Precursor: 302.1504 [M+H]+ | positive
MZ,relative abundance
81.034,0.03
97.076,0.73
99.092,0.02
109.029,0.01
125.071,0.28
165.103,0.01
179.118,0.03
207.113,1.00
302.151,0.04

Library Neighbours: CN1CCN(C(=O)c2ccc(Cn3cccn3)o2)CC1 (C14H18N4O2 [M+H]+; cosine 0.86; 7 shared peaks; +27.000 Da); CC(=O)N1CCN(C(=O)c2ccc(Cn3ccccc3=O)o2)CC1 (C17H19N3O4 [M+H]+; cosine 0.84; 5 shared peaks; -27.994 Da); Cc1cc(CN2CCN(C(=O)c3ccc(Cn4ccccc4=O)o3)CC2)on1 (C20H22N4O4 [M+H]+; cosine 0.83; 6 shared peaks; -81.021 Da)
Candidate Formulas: C16H19N3O3 (+1.6 ppm), C13H23ClF3NO (+3.6 ppm), C15H24ClNO3 (-4.5 ppm); 31 CHNOPSFCl formulas within 10 ppm
Formula: C16H19N3O3
Smiles: c1(Cn2ccccc2=O)ccc(C(=O)N2CCNC(C)C2)o1
Instrument: Bruker timsTOF Pro 2
Collision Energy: 20 eV
Ccs: 165.0
